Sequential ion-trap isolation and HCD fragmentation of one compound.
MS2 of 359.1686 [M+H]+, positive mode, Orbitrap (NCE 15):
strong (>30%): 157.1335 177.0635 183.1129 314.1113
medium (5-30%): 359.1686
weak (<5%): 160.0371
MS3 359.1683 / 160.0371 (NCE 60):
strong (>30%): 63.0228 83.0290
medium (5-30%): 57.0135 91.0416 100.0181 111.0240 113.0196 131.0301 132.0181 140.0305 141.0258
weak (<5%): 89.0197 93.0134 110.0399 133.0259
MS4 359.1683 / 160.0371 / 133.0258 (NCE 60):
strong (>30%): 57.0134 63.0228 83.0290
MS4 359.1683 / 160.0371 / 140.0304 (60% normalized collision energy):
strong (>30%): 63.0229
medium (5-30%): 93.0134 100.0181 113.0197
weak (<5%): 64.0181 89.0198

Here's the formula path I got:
C16H22F3N4O2+, minus C9H17N3O2 gives C7H5F3N+, minus CHN gives C6H4F3+
C16H22F3N4O2+, minus C9H17N3O2 gives C7H5F3N+, minus FH gives C7H4F2N+
Formula	C16H21F3N4O2
Smiles	CCNC(=O)C1(CNC(=O)NCc2cnccc2C(F)(F)F)CCC1
